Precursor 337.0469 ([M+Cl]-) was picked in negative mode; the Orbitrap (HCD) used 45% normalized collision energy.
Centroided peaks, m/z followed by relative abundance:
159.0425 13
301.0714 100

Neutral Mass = 302.0779
Precursor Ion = C15H9ClF3N4-
Fragments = 301.0714 C15H8F3N4-
Neutral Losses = ClH (hydrogen chloride) to 301.0714
Formula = C15H9F3N4
Rdbe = 12
Groups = benzene ring; imidazole; trifluoromethyl
Smiles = FC(F)(F)c1nc2ccc(-c3nc4ccccc4[nH]3)cc2[nH]1
